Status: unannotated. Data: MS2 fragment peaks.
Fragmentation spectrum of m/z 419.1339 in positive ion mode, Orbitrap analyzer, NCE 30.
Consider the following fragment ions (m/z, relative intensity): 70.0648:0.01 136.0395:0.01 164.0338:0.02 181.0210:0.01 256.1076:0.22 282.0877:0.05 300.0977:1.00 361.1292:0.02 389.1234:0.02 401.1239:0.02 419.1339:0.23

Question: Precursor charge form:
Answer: [M+H]+
Question: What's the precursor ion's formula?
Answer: C22H19N4O5+
Question: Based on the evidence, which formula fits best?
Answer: C22H18N4O5
Question: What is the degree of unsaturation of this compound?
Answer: 16
Question: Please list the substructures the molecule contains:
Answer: amide, methoxy, benzene ring, pyrazole, pyrimidine
Question: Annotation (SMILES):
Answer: COc1ccc(-c2ccnc3cc(C(=O)Nc4ccc5c(c4)OCO5)nn23)cc1OC
Question: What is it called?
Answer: N-(2H-1,3-BENZODIOXOL-5-YL)-7-(3,4-DIMETHOXYPHENYL)PYRAZOLO[1,5-A]PYRIMIDINE-2-CARBOXAMIDE
